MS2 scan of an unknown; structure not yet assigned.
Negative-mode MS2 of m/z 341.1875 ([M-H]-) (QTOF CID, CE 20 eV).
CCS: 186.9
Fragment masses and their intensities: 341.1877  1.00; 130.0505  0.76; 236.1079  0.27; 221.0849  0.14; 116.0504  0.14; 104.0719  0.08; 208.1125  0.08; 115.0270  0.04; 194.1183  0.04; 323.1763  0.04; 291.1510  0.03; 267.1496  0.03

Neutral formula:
C20H26N2O3
In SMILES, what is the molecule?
COCC(O)CNC(=O)NC(c1ccccc1C)c1ccccc1C
